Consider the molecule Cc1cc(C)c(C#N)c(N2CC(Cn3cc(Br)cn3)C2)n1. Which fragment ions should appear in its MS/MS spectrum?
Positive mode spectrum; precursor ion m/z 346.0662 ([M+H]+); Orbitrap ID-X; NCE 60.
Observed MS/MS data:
   mass/charge         Height
=============================
       93.0569            2.7
      104.0491            2.9
      106.0648            2.1
      119.0600            8.9
      120.0678            3.8
      131.0600            4.5
      133.0757            7.5
      149.0706            7.3
      158.9549            5.0
      160.0866          100.0
      198.9864            6.7
      200.1180           15.7
